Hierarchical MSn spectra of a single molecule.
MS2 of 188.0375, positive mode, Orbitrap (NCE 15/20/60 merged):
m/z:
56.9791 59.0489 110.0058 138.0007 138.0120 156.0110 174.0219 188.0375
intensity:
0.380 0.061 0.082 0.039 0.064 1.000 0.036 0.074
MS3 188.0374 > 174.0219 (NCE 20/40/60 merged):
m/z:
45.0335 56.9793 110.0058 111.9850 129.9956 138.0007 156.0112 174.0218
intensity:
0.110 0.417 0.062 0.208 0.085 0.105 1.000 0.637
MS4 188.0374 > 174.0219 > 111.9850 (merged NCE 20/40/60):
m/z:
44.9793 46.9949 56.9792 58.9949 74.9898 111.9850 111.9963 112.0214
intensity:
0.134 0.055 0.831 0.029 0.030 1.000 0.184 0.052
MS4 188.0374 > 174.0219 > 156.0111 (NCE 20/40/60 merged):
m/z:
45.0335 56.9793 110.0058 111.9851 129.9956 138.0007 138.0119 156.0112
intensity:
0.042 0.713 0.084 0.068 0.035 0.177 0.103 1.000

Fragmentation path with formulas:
C7H10NO3S+ -(CH2)-> C6H8NO3S+ -(C2H6O2)-> C4H2NOS+
C7H10NO3S+ -(CH2)-> C6H8NO3S+ -(H2O)-> C6H6NO2S+
Precursor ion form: [M+H]+
Chemical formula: C7H9NO3S
Proposed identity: 2-(1-methoxyethyl)-1,3-thiazole-4-carboxylic acid
Annotation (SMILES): COC(C)c1nc(C(=O)O)cs1
